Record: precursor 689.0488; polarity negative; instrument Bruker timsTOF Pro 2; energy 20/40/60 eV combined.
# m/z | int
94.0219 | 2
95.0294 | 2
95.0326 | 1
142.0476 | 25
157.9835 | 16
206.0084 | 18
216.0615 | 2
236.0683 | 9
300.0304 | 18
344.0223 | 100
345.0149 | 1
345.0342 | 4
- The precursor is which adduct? [2M-H]-
- Deduce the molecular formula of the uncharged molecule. C14H10F3NO4S
- Which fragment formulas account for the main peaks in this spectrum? 142.0476 C7H6F2N-
- Structure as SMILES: CN(c1ccc(F)c(F)c1)S(=O)(=O)c1cc(C(=O)O)ccc1F
